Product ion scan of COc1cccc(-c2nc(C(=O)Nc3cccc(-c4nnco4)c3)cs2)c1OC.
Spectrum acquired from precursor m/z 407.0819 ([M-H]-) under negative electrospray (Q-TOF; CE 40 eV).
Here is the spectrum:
# Weak
133.0152 157.0382 187.0463 221.0382 334.0305 348.0518 407.0828
# Medium
148.0391 201.0149
# Strong
220.0436 364.0772
CCS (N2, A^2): 206.7
